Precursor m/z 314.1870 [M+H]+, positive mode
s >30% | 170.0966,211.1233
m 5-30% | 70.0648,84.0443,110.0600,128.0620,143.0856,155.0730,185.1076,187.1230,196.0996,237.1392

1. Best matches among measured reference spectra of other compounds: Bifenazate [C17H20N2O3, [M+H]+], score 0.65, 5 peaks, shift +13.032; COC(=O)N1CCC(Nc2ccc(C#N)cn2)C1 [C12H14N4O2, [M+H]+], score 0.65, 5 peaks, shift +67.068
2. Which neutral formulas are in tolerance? C13H26F3N3S (-0.7 ppm), C18H23N3O2 (+2.2 ppm), C8H24FN9OS (-3.6 ppm), C10H27N5O4S (+4.3 ppm); 14 CHNOPSFCl formulas within 5 ppm
3. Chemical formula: C18H23N3O2
4. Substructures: amide; alcohol; benzene ring; pyridine; pyrrolidine
5. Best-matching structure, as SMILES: Cc1cc(C)c2ccnc(N3CC(O)C(CC(N)=O)C3)c2c1C
6. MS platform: Orbitrap ID-X
7. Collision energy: 60% (normalized)
